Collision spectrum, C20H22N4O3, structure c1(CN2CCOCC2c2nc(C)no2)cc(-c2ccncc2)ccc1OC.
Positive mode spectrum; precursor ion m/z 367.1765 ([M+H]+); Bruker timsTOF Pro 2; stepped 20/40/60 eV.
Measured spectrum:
198.092 100
367.178 92
168.081 36
170.097 27
283.145 24
167.073 21
184.076 7
221.107 5
222.115 4
252.126 4
141.070 4
196.087 4
194.089 3
195.092 3
251.119 3
